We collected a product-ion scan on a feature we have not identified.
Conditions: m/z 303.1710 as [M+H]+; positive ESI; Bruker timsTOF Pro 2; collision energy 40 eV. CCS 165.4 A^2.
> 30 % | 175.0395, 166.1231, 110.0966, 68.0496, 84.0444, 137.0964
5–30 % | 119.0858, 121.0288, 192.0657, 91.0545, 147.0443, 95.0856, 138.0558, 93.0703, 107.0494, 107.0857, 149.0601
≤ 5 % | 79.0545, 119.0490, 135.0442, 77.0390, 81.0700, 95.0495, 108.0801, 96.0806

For [M+H]+ the neutral molecule weighs 303.1710 - 1.0073 = 302.1637.
At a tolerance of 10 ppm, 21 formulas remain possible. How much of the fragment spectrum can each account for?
C10H22N8OS 0.0 ppm, 91%
C17H22N2O3 +2.3 ppm, 97%
C12H23ClN6O +5.1 ppm, 75%
C11H23N6O2P +5.7 ppm, 77%
C10H19FN8O2 +7.4 ppm, 75%
Of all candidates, C17H22N2O3 explains the product ions best (+2.3 ppm, RDBE 8).
Diagnostic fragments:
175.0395 C10H7O3+, loss of C7H16N2
166.1231 C10H16NO+, loss of C7H7NO2
137.0964 C9H13O+, loss of C8H10N2O2
121.0288 C7H5O2+, loss of C10H18N2O
110.0966 C7H12N+, loss of C10H11NO3
84.0444 C4H6NO+, loss of C13H17NO2
68.0496 C4H6N+, loss of C13H17NO3
Confirmed: C(CC(=O)N1CC2C(C1)C2(C)C)Oc1cccc(C(N)=O)c1 (C17H22N2O3).
